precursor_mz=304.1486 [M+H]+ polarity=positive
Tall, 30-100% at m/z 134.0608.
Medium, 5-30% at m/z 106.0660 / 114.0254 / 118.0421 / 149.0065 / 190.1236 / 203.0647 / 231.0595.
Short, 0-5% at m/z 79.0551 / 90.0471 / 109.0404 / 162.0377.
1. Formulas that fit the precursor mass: C10H20F3N3O4 (+2.4 ppm), C16H21N3OS (+2.6 ppm), C7H20F2N7O2P (+9.6 ppm), C16H18FN3O2 (+10.0 ppm); 29 CHNOPSFCl formulas within 10 ppm
2. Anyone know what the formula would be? C16H21N3OS
3. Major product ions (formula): 231.0595 C12H11N2OS+, 190.1236 C12H16NO+, 149.0065 C8H5OS+, 134.0608 C8H8NO+, 106.0660 C7H8N+
4. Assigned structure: Cn1ccnc1SCc1cccc(C(=O)NC(C)(C)C)c1
5. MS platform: Bruker timsTOF Pro 2
6. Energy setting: 40 eV
7. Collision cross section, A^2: 171.2
